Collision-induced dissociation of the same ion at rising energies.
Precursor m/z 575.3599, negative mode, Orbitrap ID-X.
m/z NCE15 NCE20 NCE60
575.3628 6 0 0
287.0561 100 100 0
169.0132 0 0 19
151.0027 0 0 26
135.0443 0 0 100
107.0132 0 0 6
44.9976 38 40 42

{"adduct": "[M+HCOO]-", "fragments": "135.0443 C8H7O2-; 44.9976 CHO2-", "formula": "C32H50O6", "class": "Lipids and lipid-like molecules / Prenol lipids", "np_class": "Terpenoids; Triterpenoids", "smiles": "CC(=O)OC(C1CC(C)C2=C3CC(O)C4C5(C)CCC(=O)C(C)(C)C5CCC4(C)C3(C)CC2O1)C(C)(C)O", "name": "Alisol F 24-acetate", "reported_from": "Phellodendron amurense"}
